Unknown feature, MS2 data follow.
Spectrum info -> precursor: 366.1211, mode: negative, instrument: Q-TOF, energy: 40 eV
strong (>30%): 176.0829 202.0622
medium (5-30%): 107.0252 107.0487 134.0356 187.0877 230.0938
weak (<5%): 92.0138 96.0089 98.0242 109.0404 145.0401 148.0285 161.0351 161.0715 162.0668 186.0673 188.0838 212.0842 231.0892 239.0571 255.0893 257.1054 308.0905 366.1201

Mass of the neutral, [M-H]- basis: 366.1211 + 1.0073 = 367.1284 Da
88 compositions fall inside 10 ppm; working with C18H17N5O4 (+0.9 ppm; RDBE 13).
Product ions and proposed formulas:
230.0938 C12H12N3O2-, loss of C6H4N2O2
202.0622 C10H8N3O2-, loss of C8H8N2O2
176.0829 C9H10N3O-, loss of C9H6N2O3
134.0356 C6H4N3O-, loss of C12H12N2O3
107.0252 C5H3N2O-, loss of C13H13N3O3
Substructure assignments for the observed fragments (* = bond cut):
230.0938 *CCC(=O)Nc1ccc(NC(=O)C2CC2)nc1
202.0622 *C(=O)Nc1ccc(NC(=O)C2CC2)nc1
176.0829 *Nc1ccc(NC(=O)C2CC2)nc1
We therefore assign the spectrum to O=C(CCc1nc(-c2ccoc2)no1)Nc1ccc(NC(=O)C2CC2)nc1, a compound of formula C18H17N5O4.
Closely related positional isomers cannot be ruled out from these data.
